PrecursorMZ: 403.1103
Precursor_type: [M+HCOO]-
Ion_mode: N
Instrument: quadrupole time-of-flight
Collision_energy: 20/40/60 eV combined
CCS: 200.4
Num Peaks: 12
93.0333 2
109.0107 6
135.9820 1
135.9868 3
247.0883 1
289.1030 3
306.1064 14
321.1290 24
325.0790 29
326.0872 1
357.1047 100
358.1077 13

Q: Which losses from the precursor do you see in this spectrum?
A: CH2O2 (formic acid from the adduct) to 357.1047
Q: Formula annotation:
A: C16H23ClN2O3S
Q: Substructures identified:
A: amide; methoxy; piperidine; thiophene; aryl chloride
Q: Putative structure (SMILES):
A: COCCC(=O)N1CCC(NC(=O)C(C)c2ccc(Cl)s2)CC1
Q: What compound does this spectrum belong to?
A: 2-(5-chlorothiophen-2-yl)-N-[1-(3-methoxypropanoyl)piperidin-4-yl]propanamide
